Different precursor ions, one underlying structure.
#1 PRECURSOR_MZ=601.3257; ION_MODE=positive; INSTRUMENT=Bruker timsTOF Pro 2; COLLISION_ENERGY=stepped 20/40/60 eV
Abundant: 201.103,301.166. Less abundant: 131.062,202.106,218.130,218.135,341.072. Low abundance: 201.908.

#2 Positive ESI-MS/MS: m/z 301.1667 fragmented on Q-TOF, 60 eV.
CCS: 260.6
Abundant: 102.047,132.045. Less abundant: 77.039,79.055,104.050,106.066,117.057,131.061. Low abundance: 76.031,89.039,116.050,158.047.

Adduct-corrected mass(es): 300.1592 from 601.3257 as [2M+H]+; 300.1594 from 301.1667 as [M+H]+.
1. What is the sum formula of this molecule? C16H20N4O2
2. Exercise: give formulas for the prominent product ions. from the [2M+H]+ precursor, 301.166 C16H21N4O2+, 218.130 C12H16N3O+, 201.103 C12H13N2O+, 131.062 C8H7N2+
3. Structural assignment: c1ccccc1C(NC(=O)NC1CC1)c1noc(CCC)n1
